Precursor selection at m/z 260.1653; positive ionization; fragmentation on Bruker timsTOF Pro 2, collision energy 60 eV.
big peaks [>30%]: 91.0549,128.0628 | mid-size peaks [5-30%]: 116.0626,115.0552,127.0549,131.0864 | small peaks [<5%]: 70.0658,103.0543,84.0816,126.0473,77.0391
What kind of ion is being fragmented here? [M+H]+
Neutral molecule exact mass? 259.1572
Identify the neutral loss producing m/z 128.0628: C6H14NO2
Best-fit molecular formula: C16H21NO2
Sum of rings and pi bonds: 7
What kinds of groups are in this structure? amide; alcohol; benzene ring
Structure, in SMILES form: C=CCCCNC(=O)C1(O)CCc2ccccc2C1
